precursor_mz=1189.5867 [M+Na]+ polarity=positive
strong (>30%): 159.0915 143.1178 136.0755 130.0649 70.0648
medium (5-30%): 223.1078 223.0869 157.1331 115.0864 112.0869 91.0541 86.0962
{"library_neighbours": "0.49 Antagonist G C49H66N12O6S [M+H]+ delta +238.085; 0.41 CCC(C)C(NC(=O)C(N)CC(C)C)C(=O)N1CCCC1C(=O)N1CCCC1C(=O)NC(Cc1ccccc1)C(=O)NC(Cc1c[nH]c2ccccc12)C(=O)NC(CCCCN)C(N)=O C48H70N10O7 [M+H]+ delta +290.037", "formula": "C56H78N16O12", "fragments": "159.0915 C10H11N2+, 143.1178 C7H15N2O+, 136.0755 C8H10NO+, 130.0649 C9H8N+, 91.0541 C7H7+, 86.0962 C5H12N+, 70.0648 C4H8N+", "smiles": "CCNC(=O)C1CCCN1C(=O)C(CCCN=C(N)N)NC(=O)C(CC(C)C)NC(=O)C(C)NC(=O)C(Cc1ccc(O)cc1)NC(=O)C(CO)NC(=O)C(Cc1c[nH]c2ccccc12)NC(=O)C(Cc1cnc[nH]1)NC(=O)C1CCC(=O)N1", "name": "Alarelin", "instrument": "Orbitrap ID-X", "collision_energy": "stepped or merged NCE 20/45/60"}
